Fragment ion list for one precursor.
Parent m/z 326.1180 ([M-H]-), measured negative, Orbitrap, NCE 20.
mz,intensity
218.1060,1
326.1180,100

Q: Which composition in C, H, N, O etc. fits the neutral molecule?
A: C14H21N3O4S
Q: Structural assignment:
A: CN(C)S(=O)(=O)Nc1cccc(OC(=O)N2CCCCC2)c1
